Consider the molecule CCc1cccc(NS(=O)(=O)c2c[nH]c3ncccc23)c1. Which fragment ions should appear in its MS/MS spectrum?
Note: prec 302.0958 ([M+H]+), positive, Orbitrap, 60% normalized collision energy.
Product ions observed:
m/e	I (%)	Ion
118.0521	100	C7H6N2+
121.0882	30	C8H11N+
106.0647	22	C7H8N+
133.0393	14
62.0181	11
67.0413	6
94.0521	5
46.9948	3
91.0413	3	C6H5N+
117.0443	3	C7H5N2+
120.0804	2	C8H10N+
